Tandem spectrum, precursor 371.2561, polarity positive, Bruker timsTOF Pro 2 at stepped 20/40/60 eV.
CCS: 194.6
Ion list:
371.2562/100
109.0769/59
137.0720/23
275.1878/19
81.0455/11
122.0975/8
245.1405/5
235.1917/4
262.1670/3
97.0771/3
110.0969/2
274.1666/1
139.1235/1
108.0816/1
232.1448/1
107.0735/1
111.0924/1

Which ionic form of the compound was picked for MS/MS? [M+H]+. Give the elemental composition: C20H30N6O. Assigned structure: CCCc1cc(C(=O)N(Cc2nccn2CC)C2CC23CCNCC3)[nH]n1. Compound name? N-{6-azaspiro[2.5]octan-1-yl}-N-[(1-ethyl-1H-imidazol-2-yl)methyl]-3-propyl-1H-pyrazole-5-carboxamide.
